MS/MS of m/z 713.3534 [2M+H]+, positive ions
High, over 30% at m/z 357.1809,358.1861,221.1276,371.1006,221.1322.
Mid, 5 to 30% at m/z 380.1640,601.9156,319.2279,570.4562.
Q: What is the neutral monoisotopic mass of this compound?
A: 356.1736
Q: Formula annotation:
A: C20H24N2O4
Q: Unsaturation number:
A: 10
Q: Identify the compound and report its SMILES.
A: COc1ccc2c(c1)OCCN(C(=O)c1coc(C3CCCCC3)n1)C2
Q: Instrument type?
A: Bruker timsTOF Pro 2
Q: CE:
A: stepped 20/40/60 eV
Q: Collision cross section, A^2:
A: 247.1
